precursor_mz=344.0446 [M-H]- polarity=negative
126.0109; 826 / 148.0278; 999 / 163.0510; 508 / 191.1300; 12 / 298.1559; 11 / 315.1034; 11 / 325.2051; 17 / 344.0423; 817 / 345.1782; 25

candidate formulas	C16H12ClN3O4 (+0.7 ppm), C15H17Cl2NO4 (-4.6 ppm), C17H13ClFN3S (+4.6 ppm); 106 CHNOPSFCl formulas within 10 ppm
formula	C16H12ClN3O4
fragments	163.0510 C8H7N2O2-; 126.0109 C6H5ClN-
smiles	Cn1c(=O)oc2cc(NC(=O)C(=O)Nc3cccc(Cl)c3)ccc21
instrument	Bruker timsTOF Pro 2
collision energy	20/40/60 eV combined
ccs	196.4
